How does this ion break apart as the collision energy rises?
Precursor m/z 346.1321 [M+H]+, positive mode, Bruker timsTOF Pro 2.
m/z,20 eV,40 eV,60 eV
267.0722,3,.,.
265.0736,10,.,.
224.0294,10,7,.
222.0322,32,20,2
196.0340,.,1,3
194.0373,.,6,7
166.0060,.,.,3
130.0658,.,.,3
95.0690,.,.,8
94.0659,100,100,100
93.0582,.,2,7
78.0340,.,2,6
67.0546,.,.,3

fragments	222.0322 C11H9ClNO2+; 94.0659 C6H8N+
formula	C18H20ClN3O2
smiles	CN(Cc1cccn1C)C(=O)c1cc(N2CCCC2=O)ccc1Cl
